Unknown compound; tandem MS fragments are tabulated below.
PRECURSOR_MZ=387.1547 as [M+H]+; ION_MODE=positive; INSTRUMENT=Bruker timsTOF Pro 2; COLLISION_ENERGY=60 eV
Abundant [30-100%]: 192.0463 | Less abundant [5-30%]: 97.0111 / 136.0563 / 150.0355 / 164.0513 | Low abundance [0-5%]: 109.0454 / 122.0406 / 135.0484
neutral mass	386.1464
diagnostic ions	109.0454 = fluorobenzyl
formula	C21H23FN2O2S
smiles	O=C1CCc2cc(C(=O)NCC3(c4cccs4)CCCCC3)c(F)cc2N1
